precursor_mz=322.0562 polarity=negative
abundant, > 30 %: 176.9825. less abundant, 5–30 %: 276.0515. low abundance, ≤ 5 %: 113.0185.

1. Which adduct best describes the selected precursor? [M+HCOO]-
2. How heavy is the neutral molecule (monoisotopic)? 277.0584
3. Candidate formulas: C11H13F2NO3S (-1.5 ppm), C14H7N5O2 (-7.1 ppm), C9H15N3O3S2 (+9.1 ppm), C6H11ClF3N5O2 (+9.6 ppm); 35 CHNOPSFCl formulas within 10 ppm
4. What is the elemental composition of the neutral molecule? C11H13F2NO3S
5. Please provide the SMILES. CC(=O)NCCCS(=O)(=O)c1ccc(F)c(F)c1
6. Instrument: Bruker timsTOF Pro 2
7. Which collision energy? 20 eV
8. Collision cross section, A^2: 163.3
